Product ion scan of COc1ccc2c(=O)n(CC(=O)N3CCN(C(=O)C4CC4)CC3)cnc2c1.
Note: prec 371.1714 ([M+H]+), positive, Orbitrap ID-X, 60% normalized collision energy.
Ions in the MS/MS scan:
69.0332;4[C4H5O+]  99.0913;3[C5H11N2+]  159.0549;100[C9H7N2O+]  160.0390;16[C9H6NO2+]  189.0656;55[C10H9N2O2+]
207.0762;3
